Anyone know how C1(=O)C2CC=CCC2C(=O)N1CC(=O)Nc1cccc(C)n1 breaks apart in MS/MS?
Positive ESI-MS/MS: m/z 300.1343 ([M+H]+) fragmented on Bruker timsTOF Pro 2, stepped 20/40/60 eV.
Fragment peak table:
Product m/z | I | ion
---: | ---: | ---:
77.039 | 184 | C6H5+
79.054 | 612 | C6H7+
91.055 | 60 | C7H7+
92.050 | 114 | C6H6N+
93.070 | 44 | C7H9+
107.049 | 45 | C7H7O+
109.076 | 363 | C6H9N2+
121.077 | 36 | C7H9N2+
164.071 | 544 | C9H10NO2+
192.066 | 47 | C10H10NO3+
282.124 | 75 | C16H16N3O2+
300.135 | 1000 | C16H18N3O3+
Collision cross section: 168.8
